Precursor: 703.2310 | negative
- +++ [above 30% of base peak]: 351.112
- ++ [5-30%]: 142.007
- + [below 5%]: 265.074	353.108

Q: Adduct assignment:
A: [2M-H]-
Q: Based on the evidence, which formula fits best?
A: C17H21ClN2O4
Q: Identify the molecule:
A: N-(5-chloro-2-hydroxyphenyl)-1-(5-methyl-2-oxooxolan-3-yl)piperidine-4-carboxamide
Q: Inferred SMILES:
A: CC1CC(N2CCC(C(=O)Nc3cc(Cl)ccc3O)CC2)C(=O)O1
Q: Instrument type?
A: Bruker timsTOF Pro 2
Q: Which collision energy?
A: 40 eV
Q: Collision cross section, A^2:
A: 251.1
